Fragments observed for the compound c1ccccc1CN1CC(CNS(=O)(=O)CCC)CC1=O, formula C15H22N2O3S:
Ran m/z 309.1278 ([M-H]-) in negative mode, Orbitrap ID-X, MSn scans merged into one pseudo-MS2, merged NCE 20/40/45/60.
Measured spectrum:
- over 30%: 309.128, 78.973, 79.981, 63.962, 122.028
- 5 to 30%: 61.971, 203.119, 41.998, 98.061, 64.970, 125.072, 82.030
- up to 5%: 91.980, 107.017
